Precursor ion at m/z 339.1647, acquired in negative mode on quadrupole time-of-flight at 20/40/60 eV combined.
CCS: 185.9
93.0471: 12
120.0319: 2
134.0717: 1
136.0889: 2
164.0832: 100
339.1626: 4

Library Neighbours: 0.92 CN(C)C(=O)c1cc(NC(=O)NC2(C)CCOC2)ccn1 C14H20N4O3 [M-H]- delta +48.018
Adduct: [M-H]-
Candidate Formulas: C9H22F2N10S (+0.6 ppm), C16H22F2N4O2 (+2.6 ppm), C13H29ClN4O2S (+5.9 ppm); 41 CHNOPSFCl formulas within 10 ppm
Formula: C16H22F2N4O2
Precursor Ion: C16H21F2N4O2-
Smiles: CN(C)C(=O)c1ccnc(NC(=O)NCCC2CCC(F)(F)C2)c1
